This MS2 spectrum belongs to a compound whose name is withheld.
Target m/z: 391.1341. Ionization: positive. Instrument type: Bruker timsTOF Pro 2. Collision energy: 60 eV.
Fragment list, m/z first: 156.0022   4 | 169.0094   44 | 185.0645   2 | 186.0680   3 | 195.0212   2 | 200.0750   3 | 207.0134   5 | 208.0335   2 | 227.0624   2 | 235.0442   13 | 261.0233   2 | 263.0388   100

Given [M+H]+, one obtains M = 391.1341 - 1.0073 = 390.1268 Da.
Mass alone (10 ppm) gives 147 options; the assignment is C19H20ClFN4O2, error +2.4 ppm, RDBE 11.
Major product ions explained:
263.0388 C13H9ClFN2O+, loss of C6H12N2O
235.0442 C12H9ClFN2+, loss of C7H12N2O2
207.0134 C10H5ClFN2+, loss of C9H16N2O2
200.0750 C12H9FN2+, loss of C7H12ClN2O2
Answer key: 1-[1-(4-chloro-2-fluorophenyl)-1H,4H,5H,6H-cyclopenta[c]pyrazole-3-carbonyl]-N-methylpyrrolidine-2-carboxamide (C19H20ClFN4O2); SMILES CNC(=O)C1CCCN1C(=O)c1nn(-c2ccc(Cl)cc2F)c2c1CCC2
